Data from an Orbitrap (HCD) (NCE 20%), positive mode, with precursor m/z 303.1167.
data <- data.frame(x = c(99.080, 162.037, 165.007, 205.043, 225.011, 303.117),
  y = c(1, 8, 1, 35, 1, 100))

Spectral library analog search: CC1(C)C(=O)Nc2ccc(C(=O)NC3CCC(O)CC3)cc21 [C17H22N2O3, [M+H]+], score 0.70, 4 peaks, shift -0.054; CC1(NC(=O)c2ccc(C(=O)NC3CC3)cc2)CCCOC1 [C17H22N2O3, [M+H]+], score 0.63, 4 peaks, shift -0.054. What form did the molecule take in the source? [M+H]+. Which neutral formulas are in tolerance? C16H18N2O2S (+1.7 ppm), C13H19FN2O3S (-2.0 ppm), C13H22ClF3S (+3.8 ppm); 23 CHNOPSFCl formulas within 5 ppm. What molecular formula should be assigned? C16H18N2O2S. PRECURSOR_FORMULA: C16H19N2O2S+. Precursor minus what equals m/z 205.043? C6H10O. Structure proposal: c1(-c2ncc(C(=O)NC3(C)CCOCC3)s2)ccccc1.
